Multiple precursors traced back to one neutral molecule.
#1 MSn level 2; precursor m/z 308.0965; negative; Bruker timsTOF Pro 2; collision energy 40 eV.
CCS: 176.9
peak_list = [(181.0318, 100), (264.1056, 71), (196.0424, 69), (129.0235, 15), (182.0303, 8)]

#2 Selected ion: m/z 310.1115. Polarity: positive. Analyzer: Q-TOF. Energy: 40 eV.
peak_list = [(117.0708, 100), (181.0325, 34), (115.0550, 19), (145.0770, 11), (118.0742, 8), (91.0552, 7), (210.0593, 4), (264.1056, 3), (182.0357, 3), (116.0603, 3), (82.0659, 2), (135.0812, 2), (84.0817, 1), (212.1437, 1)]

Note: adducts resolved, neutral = 309.1038 from 308.0965 as [M-H]-, 309.1042 from 310.1115 as [M+H]+.
Suggest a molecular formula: C15H19NO4S. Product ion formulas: from the [M-H]- precursor, 264.1056 C14H18NO2S-; 196.0424 C9H10NO2S-; 181.0318 C9H9O2S-. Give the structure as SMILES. C1CCN(S(=O)(=O)c2ccc3c(c2)CCC3)CC1C(=O)O.
